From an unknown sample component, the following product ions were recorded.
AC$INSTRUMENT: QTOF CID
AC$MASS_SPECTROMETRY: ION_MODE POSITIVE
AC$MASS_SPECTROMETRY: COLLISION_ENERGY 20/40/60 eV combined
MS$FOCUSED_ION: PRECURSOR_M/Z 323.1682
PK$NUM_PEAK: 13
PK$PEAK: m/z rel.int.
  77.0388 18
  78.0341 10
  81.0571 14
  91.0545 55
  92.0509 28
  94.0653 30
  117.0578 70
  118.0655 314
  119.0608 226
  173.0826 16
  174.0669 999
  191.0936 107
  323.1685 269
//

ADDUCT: [M+H]+
FORMULA: C16H20F2N4O
SMILES: Cn1ccc(-c2cc(C(=O)NC3CCC(C(F)F)CC3)n[nH]2)c1
NAME: N-[4-(difluoromethyl)cyclohexyl]-5-(1-methyl-1H-pyrrol-3-yl)-1H-pyrazole-3-carboxamide
